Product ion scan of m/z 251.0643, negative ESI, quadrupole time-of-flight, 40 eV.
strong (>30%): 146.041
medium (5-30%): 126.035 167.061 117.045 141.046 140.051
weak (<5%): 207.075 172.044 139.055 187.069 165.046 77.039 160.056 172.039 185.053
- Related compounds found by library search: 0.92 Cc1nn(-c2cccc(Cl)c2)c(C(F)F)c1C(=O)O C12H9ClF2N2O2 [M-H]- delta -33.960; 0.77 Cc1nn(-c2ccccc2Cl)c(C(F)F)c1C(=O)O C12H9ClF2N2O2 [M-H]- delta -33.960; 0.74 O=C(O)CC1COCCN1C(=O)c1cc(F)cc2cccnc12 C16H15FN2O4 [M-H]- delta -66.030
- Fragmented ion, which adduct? [M-H]-
- Top-ranked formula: C12H10F2N2O2
- Fragment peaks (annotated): 167.061 C11H7N2-, 141.046 C9H5N2-, 140.051 C10H6N-
- what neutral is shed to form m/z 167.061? CH2F2O2
- Tentative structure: Cc1nn(-c2ccccc2)c(C(F)F)c1C(=O)O
